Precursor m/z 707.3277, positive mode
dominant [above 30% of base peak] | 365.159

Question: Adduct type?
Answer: [2M+Na]+
Question: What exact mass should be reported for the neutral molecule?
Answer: 342.1692
Question: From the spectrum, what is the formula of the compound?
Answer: C18H22N4O3
Question: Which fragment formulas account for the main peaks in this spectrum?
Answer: 365.159 C18H22N4NaO3+
Question: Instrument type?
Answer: Bruker timsTOF Pro 2
Question: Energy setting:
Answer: 20 eV
Question: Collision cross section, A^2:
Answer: 263.3
